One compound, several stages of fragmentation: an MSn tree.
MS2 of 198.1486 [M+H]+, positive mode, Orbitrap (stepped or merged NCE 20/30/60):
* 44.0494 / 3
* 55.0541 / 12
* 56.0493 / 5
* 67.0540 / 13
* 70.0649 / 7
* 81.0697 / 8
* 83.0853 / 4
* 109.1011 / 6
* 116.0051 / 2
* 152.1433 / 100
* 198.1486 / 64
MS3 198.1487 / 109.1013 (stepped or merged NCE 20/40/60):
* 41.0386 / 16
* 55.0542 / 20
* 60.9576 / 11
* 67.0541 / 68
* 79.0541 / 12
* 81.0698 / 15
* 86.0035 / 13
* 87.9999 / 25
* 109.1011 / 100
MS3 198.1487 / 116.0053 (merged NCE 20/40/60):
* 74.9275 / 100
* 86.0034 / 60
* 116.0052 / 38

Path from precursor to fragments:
C11H20NO2+, minus C3H7NO2 gives C8H13+
Formula: C11H19NO2
Smiles: O=C(O)C1CC(C2CCCCC2)CN1
Name: trans-4-Cyclohexyl-L-proline
